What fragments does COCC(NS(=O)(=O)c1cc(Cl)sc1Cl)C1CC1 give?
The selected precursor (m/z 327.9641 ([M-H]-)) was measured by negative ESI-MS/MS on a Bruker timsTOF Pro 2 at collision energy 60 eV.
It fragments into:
# LARGE [> 30 %]
114.942
# MEDIUM [5–30 %]
128.943 / 93.975
# SMALL [≤ 5 %]
79.973
